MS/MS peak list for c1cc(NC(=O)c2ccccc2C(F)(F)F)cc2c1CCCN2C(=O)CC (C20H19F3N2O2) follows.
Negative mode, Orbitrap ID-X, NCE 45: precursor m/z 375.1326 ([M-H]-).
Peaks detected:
- over 30%: 145.026
- 5 to 30%: 173.071	44.998	279.093
- up to 5%: 229.097	189.016
